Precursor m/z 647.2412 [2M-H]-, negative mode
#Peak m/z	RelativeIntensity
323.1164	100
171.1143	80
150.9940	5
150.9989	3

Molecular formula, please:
C16H21ClN2O3
Main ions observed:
323.1164 C16H20ClN2O3-; 171.1143 C8H15N2O2-; 150.9940 C8H4ClO-
Calculate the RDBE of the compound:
7
Predicted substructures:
carboxylic acid, amide, tertiary amine, benzene ring, piperazine, aryl chloride
Exam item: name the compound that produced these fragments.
4-{4-[2-(4-chlorophenyl)acetyl]piperazin-1-yl}butanoic acid
Connectivity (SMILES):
O=C(O)CCCN1CCN(C(=O)Cc2ccc(Cl)cc2)CC1
Instrument:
Bruker timsTOF Pro 2
Collision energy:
20/40/60 eV combined
CCS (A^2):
246.3
